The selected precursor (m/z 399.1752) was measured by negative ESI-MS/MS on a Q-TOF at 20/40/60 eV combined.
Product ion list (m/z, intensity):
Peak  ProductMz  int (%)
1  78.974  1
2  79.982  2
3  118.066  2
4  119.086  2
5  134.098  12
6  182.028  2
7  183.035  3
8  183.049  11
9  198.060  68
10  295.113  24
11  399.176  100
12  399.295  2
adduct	[M-H]-
candidate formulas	C22H28N2O3S (+1.0 ppm), C23H21FN6 (+3.3 ppm), C15H33N2O6PS (+7.0 ppm), C14H26F6N2O4 (+7.0 ppm); 106 CHNOPSFCl formulas within 10 ppm
formula	C22H28N2O3S
fragments	198.060 C9H12NO2S-, 183.049 C9H11O2S-, 134.098 C9H12N-
smiles	O=C1CC(CNS(=O)(=O)c2ccc(C(C)C)cc2)CN1CCc1ccccc1
